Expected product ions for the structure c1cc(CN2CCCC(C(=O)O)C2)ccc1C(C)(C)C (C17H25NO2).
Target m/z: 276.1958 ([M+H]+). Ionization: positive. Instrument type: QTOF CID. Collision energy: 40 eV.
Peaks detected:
147.117 <100>
132.094 <71>
119.086 <40>
117.070 <33>
105.070 <31>
91.055 <8>
107.086 <7>
131.086 <3>
